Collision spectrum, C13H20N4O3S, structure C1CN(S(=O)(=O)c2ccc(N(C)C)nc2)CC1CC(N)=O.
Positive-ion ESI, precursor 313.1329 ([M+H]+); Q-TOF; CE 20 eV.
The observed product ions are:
strong (>30%): 111.092 185.038 313.134
medium (5-30%): 121.077 123.092 127.087 137.072 203.049 296.107
weak (<5%): 94.066 187.054
CCS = 168.6
